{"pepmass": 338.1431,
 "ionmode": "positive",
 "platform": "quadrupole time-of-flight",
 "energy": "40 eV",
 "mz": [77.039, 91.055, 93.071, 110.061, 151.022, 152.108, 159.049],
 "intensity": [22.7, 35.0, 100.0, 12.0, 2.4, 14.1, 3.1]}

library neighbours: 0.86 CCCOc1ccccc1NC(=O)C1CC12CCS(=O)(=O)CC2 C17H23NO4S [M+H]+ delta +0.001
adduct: [M+H]+
formula: C17H23NO4S
groups: amide; sulfone; benzene ring
smiles: CC(C)Oc1ccc(NC(=O)C2CC23CCS(=O)(=O)CC3)cc1
